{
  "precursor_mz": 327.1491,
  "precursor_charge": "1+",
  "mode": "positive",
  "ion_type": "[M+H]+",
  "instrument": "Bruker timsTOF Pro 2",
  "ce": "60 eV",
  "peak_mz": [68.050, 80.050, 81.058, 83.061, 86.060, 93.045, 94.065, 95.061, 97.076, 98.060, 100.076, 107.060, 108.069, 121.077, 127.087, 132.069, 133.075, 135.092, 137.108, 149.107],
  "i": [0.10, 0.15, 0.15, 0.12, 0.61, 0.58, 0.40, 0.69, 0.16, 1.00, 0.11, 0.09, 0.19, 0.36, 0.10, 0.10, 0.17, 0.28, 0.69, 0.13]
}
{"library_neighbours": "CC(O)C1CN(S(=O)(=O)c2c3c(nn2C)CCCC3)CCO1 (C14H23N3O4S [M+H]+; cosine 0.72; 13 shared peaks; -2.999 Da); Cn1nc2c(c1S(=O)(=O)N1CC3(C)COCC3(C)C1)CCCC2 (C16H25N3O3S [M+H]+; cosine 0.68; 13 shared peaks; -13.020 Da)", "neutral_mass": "326.1413", "formula": "C14H22N4O3S", "fragments": "137.108 C8H13N2+, 98.060 C5H8NO+, 95.061 C5H7N2+", "smiles": "N1(S(=O)(=O)c2c3c(nn2C)CCCC3)CCOC2CNCC21"}
